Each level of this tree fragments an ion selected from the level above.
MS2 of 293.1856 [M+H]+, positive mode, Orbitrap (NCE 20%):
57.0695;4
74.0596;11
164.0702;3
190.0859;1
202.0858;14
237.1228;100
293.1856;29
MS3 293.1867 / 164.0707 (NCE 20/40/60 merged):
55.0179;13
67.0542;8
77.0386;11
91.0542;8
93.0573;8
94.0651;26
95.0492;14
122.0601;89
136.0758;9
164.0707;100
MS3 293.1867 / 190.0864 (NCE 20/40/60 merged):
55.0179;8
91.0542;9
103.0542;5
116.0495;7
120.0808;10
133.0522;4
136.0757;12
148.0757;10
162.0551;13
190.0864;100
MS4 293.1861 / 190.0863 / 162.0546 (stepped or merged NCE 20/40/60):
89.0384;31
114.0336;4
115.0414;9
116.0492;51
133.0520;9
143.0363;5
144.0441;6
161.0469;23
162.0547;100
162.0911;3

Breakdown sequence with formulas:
C16H25N2O3+, minus C7H15NO gives C9H10NO2+
C16H25N2O3+, minus C5H13NO gives C11H12NO2+, minus C2H4 gives C9H8NO2+
Formula: C16H24N2O3
Class: Quinolines and derivatives / Hydroquinolines
Name: Carteolol
Smiles: CC(C)(C)NCC(O)COc1cccc2c1CCC(=O)N2
